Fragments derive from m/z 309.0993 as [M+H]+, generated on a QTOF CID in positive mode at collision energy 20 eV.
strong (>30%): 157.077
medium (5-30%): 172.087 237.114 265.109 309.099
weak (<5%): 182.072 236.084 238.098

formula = C16H12N4O3
fragments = 265.109 C15H13N4O+; 157.077 C10H9N2+
smiles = O=c1oc(-c2ccco2)nn1Cc1ccn(-c2ccccc2)n1
name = 5-(furan-2-yl)-3-[(1-phenyl-1H-pyrazol-3-yl)methyl]-2,3-dihydro-1,3,4-oxadiazol-2-one
